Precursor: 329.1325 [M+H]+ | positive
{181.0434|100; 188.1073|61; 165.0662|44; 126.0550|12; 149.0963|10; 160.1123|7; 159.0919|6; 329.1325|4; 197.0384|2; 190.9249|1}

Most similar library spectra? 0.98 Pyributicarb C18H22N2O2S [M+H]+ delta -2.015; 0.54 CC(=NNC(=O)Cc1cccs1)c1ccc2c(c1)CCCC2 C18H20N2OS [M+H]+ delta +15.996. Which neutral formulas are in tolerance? C14H23ClF2O4 (-0.2 ppm), C12H19F3N2O5 (+1.9 ppm), C18H20N2O2S (+2.1 ppm), C16H25O3PS (-3.0 ppm); 29 CHNOPSFCl formulas within 5 ppm. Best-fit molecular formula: C18H20N2O2S. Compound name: Liranaftate. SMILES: COc1cccc(N(C)C(=S)Oc2ccc3c(c2)CCCC3)n1. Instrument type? Orbitrap ID-X. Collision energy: NCE 20%.
